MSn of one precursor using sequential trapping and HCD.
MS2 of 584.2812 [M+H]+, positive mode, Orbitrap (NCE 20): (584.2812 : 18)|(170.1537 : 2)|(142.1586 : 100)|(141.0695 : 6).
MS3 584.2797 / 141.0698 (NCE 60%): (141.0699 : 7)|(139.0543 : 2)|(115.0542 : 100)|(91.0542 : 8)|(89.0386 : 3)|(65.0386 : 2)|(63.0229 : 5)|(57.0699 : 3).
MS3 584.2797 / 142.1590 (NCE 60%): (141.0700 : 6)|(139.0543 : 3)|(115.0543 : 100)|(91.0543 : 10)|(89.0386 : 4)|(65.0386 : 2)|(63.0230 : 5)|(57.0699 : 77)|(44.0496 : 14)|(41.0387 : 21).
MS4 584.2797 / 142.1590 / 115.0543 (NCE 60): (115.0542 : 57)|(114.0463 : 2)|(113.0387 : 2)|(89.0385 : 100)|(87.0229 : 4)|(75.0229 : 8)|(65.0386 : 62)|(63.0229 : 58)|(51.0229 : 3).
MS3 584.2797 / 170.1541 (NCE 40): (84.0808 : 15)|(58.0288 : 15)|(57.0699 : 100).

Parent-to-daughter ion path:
C33H44Cl2N3O2+, minus C22H35Cl2N3O2 gives C11H9+
C33H44Cl2N3O2+, minus C24H24Cl2N2O2 gives C9H20N+, minus H13N gives C9H7+
C33H44Cl2N3O2+, minus C23H24Cl2N2O gives C10H20NO+
formula	C33H43Cl2N3O2
smiles	CC(C)CN(CC(=O)N1CCN(CC(OCc2ccc3ccccc3c2)c2ccc(Cl)cc2Cl)CC1)CC(C)C
